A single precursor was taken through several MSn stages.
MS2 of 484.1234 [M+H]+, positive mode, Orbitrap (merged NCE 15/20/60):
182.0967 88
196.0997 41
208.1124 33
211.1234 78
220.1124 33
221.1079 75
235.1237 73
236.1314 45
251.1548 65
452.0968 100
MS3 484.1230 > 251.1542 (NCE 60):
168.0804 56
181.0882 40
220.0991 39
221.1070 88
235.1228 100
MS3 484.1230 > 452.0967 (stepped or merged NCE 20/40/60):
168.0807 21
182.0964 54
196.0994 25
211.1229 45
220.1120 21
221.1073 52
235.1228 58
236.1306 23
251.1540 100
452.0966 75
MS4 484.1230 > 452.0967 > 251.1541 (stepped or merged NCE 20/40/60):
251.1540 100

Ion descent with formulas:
C24H27BrN3O3+ -(C7H8BrNO3)-> C17H19N2+
C24H27BrN3O3+ -(CH4O)-> C23H23BrN3O2+ -(C6H4BrNO2)-> C17H19N2+
FORMULA: C24H26BrN3O3
CLASS: Quinolines and derivatives / Indoloquinolines
SMILES: c1cc2c3c(cn(C)c3c1)CC1N(C)CC(COC(=O)c3cncc(Br)c3)CC21OC
NAME: nicergoline
